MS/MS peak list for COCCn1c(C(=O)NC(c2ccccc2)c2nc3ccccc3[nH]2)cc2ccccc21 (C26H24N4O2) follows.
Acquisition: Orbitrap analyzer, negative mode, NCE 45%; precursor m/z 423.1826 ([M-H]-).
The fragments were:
{"peak_mz": [41.9980,116.0500,117.0452,185.0710], "height": [164,73,36,1000], "ann": ["CNO-","C8H6N-","C7H5N2-","C11H9N2O-"]}
